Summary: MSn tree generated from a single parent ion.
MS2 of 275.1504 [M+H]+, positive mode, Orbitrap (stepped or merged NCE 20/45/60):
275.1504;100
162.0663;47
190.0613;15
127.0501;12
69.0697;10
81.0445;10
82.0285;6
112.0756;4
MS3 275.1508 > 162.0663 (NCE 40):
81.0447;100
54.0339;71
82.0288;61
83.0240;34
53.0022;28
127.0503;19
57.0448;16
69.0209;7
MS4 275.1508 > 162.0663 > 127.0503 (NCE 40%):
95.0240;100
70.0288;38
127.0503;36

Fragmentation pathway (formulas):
C14H19N4O2+ -(C6H11NO)-> C8H8N3O+
Predicted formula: C14H18N4O2. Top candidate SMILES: COc1ccc2nc(C)c(C(=O)N3CCCCC3)n2n1.
